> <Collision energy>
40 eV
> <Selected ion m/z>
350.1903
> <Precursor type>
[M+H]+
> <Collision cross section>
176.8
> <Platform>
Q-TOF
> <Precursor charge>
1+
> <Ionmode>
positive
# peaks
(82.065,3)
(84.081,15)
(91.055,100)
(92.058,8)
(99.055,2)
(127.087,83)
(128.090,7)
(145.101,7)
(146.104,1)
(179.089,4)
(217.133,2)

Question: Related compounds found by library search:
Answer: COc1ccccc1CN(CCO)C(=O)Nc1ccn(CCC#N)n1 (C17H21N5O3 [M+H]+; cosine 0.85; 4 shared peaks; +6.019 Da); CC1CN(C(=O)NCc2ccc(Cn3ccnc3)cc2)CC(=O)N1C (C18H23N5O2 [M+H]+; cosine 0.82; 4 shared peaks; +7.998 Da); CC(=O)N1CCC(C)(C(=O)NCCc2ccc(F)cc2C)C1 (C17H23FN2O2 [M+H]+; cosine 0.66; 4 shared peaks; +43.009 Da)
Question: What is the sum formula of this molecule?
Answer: C18H27N3O2S
Question: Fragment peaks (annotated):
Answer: 179.089 C11H15S+, 127.087 C6H11N2O+, 91.055 C7H7+, 84.081 C5H10N+
Question: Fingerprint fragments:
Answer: 91.055 = benzyl/tropylium, 84.081 = tetrahydropyridinium (piperidine type)
Question: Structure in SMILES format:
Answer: C1CC(NC(=O)C(SCc2ccccc2)C(C)C)CCN1C(N)=O
Question: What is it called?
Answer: 4-[2-(benzylsulfanyl)-3-methylbutanamido]piperidine-1-carboxamide
